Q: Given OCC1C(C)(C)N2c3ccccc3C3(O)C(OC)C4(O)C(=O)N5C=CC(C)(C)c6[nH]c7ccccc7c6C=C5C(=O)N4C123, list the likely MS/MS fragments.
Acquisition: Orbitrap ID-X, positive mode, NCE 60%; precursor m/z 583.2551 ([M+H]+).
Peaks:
130.0651 | 45 "C9H8N+"; 158.0963 | 67 "C11H12N+"; 170.0965 | 99 "C12H12N+"; 181.0888 | 39 "C13H11N+"; 186.0913 | 82 "C12H12NO+"; 194.0965 | 60 "C14H12N+"; 196.1120 | 38 "C14H14N+"; 198.0912 | 56 "C13H12NO+"; 206.0838 | 52 "C14H10N2+"; 221.1074 | 100 "C15H13N2+"; 223.1230 | 51 "C15H15N2+"; 334.1181 | 36 "C19H16N3O3+"
